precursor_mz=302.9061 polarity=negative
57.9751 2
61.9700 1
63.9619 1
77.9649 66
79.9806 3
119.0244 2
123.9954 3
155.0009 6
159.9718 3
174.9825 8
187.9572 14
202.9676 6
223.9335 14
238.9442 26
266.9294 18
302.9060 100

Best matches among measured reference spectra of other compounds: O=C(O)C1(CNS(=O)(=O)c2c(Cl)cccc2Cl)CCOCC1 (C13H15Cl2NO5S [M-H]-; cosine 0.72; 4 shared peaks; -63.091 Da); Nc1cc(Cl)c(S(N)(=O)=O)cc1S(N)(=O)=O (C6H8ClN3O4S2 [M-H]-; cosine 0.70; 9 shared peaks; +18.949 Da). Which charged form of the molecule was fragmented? [M-H]-. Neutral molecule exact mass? 303.9146. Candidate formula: C6H6Cl2N2O4S2. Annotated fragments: 266.9294 C6H4ClN2O4S2-, 187.9572 C6H3ClNO2S-, 77.9649 NO2S-. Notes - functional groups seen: sulfonamide, benzene ring, aryl chloride. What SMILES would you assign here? NS(=O)(=O)c1cc(Cl)c(Cl)c(S(N)(=O)=O)c1. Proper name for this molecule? dichlorphenamide. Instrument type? Orbitrap ID-X. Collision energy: NCE 20/30/60 merged.
